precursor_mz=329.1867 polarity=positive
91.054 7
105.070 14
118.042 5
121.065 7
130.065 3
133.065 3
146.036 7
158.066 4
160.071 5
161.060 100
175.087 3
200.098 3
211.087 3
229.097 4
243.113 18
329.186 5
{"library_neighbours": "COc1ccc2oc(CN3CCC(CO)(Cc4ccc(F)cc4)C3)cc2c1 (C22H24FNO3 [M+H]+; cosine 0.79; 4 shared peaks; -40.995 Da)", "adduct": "[M+H]+", "neutral_mass": "328.1787", "candidate_formulas": "C19H24N2O3 (+2.2 ppm), C19H24F4 (-6.1 ppm), C14H22F2N6O (-8.8 ppm), C16H25F5O (-9.5 ppm); 37 CHNOPSFCl formulas within 10 ppm", "formula": "C19H24N2O3", "precursor_ion": "C19H25N2O3+", "fragments": "243.113 C14H15N2O2+, 229.097 C13H13N2O2+, 175.087 C10H11N2O+, 121.065 C8H9O+, 118.042 C8H6O+, 105.070 C8H9+, 91.054 C7H7+", "groups": "methoxy, benzene ring", "smiles": "COc1ccccc1C=Cc1nnc(C2CCOC2C(C)(C)C)o1", "instrument": "Bruker timsTOF Pro 2", "collision_energy": "40 eV", "ccs": "188.3"}
